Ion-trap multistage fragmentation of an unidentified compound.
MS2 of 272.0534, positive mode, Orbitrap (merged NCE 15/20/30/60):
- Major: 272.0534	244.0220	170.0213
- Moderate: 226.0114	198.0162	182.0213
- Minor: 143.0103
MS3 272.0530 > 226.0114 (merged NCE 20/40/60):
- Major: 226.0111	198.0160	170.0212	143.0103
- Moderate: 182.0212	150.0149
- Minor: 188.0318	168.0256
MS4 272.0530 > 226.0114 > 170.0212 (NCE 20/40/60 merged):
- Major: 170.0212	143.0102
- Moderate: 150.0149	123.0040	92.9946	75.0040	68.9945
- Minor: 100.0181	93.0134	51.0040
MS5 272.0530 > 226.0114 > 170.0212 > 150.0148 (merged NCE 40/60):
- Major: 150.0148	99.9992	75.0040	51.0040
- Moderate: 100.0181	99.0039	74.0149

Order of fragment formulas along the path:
C12H9F3NO3+ -(C2H6O)-> C10H3F3NO2+ -(C2O2)-> C8H3F3N+ -(FH)-> C8H2F2N+
ADDUCT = [M+H]+
FORMULA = C12H8F3NO3
SMILES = CCOC(=O)c1c[nH]c2c(F)c(F)c(F)cc2c1=O
NAME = ethyl 6,7,8-trifluoro-4-hydroxyquinoline-3-carboxylate
